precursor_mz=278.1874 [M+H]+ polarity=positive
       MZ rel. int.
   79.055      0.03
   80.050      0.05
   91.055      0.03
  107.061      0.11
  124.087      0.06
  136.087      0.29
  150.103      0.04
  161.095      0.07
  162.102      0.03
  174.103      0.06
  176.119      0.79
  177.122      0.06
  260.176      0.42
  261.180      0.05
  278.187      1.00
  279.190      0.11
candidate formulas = C15H23N3O2 (+4.0 ppm), C10H21F2N7 (-9.1 ppm), C8H20FN9O (+9.5 ppm); 9 CHNOPSFCl formulas within 10 ppm
formula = C15H23N3O2
smiles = C1OCCC(O)C1C1CCCN1c1ncc(C)c(C)n1
instrument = Bruker timsTOF Pro 2
collision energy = 20/40/60 eV combined
ccs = 164.4
